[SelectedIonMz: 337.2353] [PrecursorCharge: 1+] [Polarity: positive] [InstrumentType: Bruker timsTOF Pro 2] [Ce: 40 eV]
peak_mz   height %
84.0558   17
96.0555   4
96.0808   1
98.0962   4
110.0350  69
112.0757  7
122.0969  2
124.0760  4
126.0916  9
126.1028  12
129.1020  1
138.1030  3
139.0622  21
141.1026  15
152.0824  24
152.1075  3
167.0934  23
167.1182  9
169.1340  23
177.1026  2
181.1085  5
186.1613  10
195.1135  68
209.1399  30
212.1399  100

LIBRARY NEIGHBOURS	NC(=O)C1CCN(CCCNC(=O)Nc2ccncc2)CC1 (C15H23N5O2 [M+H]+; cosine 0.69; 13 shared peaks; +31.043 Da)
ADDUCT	[M+H]+
NEUTRAL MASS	336.2274
FORMULA	C16H28N6O2
FRAGMENTS	212.1399 C10H18N3O2+, 195.1135 C10H15N2O2+, 110.0350 C4H4N3O+
SMILES	NC(=O)C1CCN(CCCNC(=O)Nc2ccnn2C(C)C)CC1
